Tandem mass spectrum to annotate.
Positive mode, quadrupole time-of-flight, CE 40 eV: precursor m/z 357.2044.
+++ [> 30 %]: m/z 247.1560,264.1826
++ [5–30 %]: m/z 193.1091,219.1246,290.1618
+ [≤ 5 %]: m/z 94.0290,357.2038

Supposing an [M+H]+ ion, M works out to 357.2044 - 1.0073 = 356.1971 Da.
Of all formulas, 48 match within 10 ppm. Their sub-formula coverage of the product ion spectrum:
C15H25FN6O3 -0.3 ppm, 100%
C18H24N6O2 +2.9 ppm, 100%
C13H25ClN10 +5.3 ppm, 100%
C17H28N2O6 +6.7 ppm, 100%
C13H22F2N10 -7.2 ppm, 100%
Both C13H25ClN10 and C18H24N6O2 rationalize the MS/MS pattern to the same extent, and the correct formula is C18H24N6O2 (+2.9 ppm, RDBE 10).
Product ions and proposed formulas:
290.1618 C14H20N5O2+, loss of C4H5N
264.1826 C13H22N5O+, loss of C5H3NO
247.1560 C13H19N4O+, loss of C5H6N2O
219.1246 C11H15N4O+, loss of C7H10N2O
193.1091 C9H13N4O+, loss of C9H12N2O
94.0290 C5H4NO+, loss of C13H21N5O
For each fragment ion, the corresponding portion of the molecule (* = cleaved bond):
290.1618 *C(=O)NC1CCCN(c2cc(N3CCOCC3)ncn2)C1
264.1826 *NC1CCCN(c2cc(N3CCOCC3)ncn2)C1
247.1560 *C1CCCN(c2cc(N3CCOCC3)ncn2)C1
94.0290 *C(=O)c1ccc[nH]1
Our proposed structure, C1CCC(NC(=O)c2ccc[nH]2)CN1c1cc(N2CCOCC2)ncn1, matches the formula C18H24N6O2.
